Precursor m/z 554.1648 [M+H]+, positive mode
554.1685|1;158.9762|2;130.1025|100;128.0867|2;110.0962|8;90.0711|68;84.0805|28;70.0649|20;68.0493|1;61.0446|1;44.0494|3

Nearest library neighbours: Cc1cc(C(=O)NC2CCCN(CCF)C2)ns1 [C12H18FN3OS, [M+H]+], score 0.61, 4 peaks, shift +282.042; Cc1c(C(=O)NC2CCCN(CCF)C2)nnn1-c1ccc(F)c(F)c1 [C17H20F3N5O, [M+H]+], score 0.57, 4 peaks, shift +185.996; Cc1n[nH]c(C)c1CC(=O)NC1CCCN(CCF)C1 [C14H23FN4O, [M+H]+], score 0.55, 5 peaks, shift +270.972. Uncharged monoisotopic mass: 553.1587. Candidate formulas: C17H32Cl2F6N5O2P (+0.1 ppm), C31H30Cl2FNO3 (-2.1 ppm), C16H31Cl2F6N7OS (-3.0 ppm); 280 CHNOPSFCl formulas within 5 ppm. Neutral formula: C31H30Cl2FNO3. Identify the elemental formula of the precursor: C31H31Cl2FNO3+. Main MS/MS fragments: 130.1025 C7H13FN+, 110.0962 C7H12N+, 90.0711 C4H9FN+, 84.0805 C5H10N+, 70.0649 C4H8N+. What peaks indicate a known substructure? 70.0649 = pyrrolinium (proline/pyrrolidine immonium). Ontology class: Diarylheptanoids / Linear diarylheptanoids. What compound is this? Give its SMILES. O=C(O)c1ccc2c(c1)CCCC(c1ccc(Cl)cc1Cl)=C2c1ccc(OC2CCN(CCCF)C2)cc1. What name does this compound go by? Amcenestrant. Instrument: Orbitrap ID-X. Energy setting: NCE 45.
